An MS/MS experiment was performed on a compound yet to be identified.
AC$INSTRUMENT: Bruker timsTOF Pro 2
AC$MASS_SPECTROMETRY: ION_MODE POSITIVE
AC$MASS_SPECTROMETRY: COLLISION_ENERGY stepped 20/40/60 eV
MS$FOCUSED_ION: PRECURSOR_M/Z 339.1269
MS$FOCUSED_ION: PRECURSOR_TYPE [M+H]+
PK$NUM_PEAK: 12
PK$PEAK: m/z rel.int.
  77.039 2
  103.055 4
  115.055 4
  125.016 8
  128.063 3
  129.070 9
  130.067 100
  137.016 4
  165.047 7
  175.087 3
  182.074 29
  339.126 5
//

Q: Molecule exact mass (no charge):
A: 338.1186
Q: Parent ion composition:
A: C20H20ClN2O+
Q: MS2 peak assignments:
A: 182.074 C10H13ClN+, 165.047 C10H10Cl+, 130.067 C9H8N+, 129.070 C10H9+, 125.016 C7H6Cl+
Q: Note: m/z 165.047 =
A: C10H10Cl+
Q: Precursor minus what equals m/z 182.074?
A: C10H7NO
Q: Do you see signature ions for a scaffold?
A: 130.067 = indolylmethyl (quinolinium); 125.016 = chlorobenzyl; 77.039 = phenyl
Q: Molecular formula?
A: C20H19ClN2O
Q: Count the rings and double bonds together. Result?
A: 12
Q: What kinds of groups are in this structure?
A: amide; benzene ring; indole; aryl chloride
Q: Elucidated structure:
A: O=C(Cc1c[nH]c2ccccc12)NCC1(c2cccc(Cl)c2)CC1
Q: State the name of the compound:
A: N-{[1-(3-chlorophenyl)cyclopropyl]methyl}-2-(1H-indol-3-yl)acetamide
